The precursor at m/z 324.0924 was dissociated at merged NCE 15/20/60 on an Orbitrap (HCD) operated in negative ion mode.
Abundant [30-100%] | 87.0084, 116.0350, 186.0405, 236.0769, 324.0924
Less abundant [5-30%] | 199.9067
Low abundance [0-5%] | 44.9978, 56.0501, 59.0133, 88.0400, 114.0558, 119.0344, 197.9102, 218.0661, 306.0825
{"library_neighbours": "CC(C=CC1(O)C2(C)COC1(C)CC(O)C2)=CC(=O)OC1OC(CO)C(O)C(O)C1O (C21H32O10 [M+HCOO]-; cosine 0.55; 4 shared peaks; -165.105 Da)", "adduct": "[M-H]-", "candidate_formulas": "C16H15N5OS (-0.2 ppm), C14H17FN3O3P (+1.6 ppm), C11H19NO10 (-3.8 ppm), C11H15F4N5S (+3.8 ppm); 27 CHNOPSFCl formulas within 5 ppm", "formula": "C11H19NO10", "fragments": "306.0825 C11H16NO9-; 236.0769 C8H14NO7-; 186.0405 C7H8NO5-; 116.0350 C4H6NO3-; 87.0084 C3H3O3-", "rdbe": "3", "class": "Organooxygen compounds / Carbohydrates and carbohydrate conjugates", "groups": "carboxylic acid; amide; alcohol", "smiles": "O=C(CO)NC1C(O)CC(O)(C(=O)O)OC1C(O)C(O)CO", "name": "3,5-Dideoxy-5-((Hydroxyacetyl)amino)-D-glycero-D-galacto-2-nonulosonic Acid", "main_family": "Hominidae"}
